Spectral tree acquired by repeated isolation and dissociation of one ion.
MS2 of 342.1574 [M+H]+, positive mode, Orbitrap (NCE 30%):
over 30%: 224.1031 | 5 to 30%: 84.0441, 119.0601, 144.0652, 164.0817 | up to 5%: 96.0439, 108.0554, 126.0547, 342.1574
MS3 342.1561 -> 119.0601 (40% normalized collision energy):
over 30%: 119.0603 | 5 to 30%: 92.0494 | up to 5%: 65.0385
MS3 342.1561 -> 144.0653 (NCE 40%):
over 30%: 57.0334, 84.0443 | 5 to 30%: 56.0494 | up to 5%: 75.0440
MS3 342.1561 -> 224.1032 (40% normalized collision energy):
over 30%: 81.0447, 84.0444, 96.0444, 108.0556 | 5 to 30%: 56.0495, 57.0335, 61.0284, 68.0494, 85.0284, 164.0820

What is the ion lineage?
C17H20N5O3+ -(C10H13N3O3)-> C7H7N2+
C17H20N5O3+ -(C11H10N4)-> C6H10NO3+
C17H20N5O3+ -(C7H6N2)-> C10H14N3O3+
{"formula": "C17H19N5O3", "smiles": "C(=O)(Cn1cccn1)NC(C)(Cn1cnc2ccccc21)C(=O)OC"}
